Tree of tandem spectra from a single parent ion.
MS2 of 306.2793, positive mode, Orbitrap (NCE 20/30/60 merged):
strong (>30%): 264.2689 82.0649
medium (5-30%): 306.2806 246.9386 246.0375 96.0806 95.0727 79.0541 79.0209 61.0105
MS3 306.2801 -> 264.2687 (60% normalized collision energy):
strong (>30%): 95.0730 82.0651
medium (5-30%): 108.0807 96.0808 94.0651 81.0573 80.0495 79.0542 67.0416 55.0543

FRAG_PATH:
C20H36NO+ -(C2H2O)-> C18H34N+
adduct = [M+H-2H2O]+
formula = C20H39NO3
class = Ceramides
name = N-acetylsphingosine
smiles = CCCCCCCCCCCCCC=CC(O)C(CO)NC(C)=O
